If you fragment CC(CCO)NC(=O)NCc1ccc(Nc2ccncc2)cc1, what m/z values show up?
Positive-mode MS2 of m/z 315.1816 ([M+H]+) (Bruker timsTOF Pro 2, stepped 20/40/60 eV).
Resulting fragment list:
315.1824   551
226.0985   1000
200.1186   85
184.0997   404
183.0920   244
171.0919   71
170.0841   31
106.0652   89
79.0421   41
